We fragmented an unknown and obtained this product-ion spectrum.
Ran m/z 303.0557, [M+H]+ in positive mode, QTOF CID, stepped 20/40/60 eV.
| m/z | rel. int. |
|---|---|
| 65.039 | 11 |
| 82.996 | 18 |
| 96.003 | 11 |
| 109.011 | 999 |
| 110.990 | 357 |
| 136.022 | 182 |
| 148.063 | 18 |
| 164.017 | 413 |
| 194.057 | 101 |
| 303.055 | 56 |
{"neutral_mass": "302.0474", "precursor_ion": "C13H11N4O3S+", "fragments": "164.017 C8H6NOS+; 136.022 C7H6NS+", "formula": "C13H10N4O3S", "rdbe": "11", "groups": "aniline nitrogen, nitro, pyridine, thiophene", "name": "5-nitro-N-{[2-(thiophen-2-yl)-1,3-oxazol-4-yl]methyl}pyridin-2-amine", "smiles": "O=[N+]([O-])c1ccc(NCc2coc(-c3cccs3)n2)nc1"}
